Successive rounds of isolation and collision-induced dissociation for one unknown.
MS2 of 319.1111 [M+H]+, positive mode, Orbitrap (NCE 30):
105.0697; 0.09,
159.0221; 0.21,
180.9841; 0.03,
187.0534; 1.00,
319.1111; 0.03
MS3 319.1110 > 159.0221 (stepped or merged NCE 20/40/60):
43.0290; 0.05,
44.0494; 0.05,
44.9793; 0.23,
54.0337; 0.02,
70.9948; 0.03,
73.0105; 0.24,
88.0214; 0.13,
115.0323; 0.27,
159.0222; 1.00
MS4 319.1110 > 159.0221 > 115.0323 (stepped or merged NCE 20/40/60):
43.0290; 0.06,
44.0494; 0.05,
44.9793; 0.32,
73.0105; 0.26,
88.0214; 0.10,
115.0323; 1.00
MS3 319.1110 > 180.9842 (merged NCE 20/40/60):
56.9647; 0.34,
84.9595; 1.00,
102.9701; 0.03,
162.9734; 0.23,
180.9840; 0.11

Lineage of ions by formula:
C16H19N2O3S+ -(C11H12O)-> C5H7N2O2S+ -(CO2)-> C4H7N2S+
Formula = C16H18N2O3S
Smiles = s1c(NC(=O)CCc2ccccc2)nc(C)c1C(=O)OCC
